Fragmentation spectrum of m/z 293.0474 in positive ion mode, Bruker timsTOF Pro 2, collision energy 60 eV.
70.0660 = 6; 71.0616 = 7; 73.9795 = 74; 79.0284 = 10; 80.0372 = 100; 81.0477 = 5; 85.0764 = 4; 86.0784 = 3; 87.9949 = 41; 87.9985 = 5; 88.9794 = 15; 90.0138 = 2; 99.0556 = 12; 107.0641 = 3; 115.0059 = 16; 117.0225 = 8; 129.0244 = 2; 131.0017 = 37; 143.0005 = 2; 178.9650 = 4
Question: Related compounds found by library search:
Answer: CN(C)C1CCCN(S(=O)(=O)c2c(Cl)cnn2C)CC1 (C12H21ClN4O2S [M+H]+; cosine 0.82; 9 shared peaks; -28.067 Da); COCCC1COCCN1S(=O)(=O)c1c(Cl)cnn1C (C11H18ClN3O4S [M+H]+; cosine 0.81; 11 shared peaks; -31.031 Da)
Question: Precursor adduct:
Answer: [M+H]+
Question: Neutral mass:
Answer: 292.0397
Question: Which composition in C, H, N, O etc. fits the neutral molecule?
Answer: C9H13ClN4O3S
Question: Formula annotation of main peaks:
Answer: 115.0059 C4H4ClN2+; 99.0556 C4H7N2O+; 85.0764 C4H9N2+; 80.0372 C4H4N2+; 79.0284 C4H3N2+; 71.0616 C3H7N2+; 70.0660 C4H8N+
Question: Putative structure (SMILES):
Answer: CC1C(=O)NCCN1S(=O)(=O)c1c(Cl)cnn1C
